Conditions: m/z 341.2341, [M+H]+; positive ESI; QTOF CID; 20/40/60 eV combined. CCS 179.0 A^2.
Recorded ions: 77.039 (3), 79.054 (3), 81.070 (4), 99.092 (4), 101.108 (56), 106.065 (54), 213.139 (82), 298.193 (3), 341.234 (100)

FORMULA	C20H28N4O
SMILES	CN1CCN(C(=O)Cc2ccc(NC3CCCC(C#N)C3)cc2)CC1
